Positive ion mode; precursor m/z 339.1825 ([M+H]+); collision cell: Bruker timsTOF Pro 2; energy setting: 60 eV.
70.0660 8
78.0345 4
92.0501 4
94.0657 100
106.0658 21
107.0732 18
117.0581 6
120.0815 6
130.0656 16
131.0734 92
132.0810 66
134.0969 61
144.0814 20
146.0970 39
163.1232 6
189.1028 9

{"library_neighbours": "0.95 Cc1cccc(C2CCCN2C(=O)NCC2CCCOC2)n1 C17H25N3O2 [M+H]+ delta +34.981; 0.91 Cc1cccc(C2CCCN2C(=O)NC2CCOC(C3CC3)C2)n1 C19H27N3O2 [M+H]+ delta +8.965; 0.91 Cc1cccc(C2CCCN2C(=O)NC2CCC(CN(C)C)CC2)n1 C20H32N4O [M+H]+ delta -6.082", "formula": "C19H22N4O2", "fragments": "146.0970 C10H12N+, 144.0814 C10H10N+, 134.0969 C9H12N+, 132.0810 C9H10N+, 131.0734 C9H9N+, 107.0732 C7H9N+, 106.0658 C7H8N+, 94.0657 C6H8N+", "diagnostic_ions": "70.0660 = pyrrolinium (proline/pyrrolidine immonium)", "smiles": "Cc1cccc(C2CCCN2C(=O)NCc2ccc(C(N)=O)cc2)n1"}
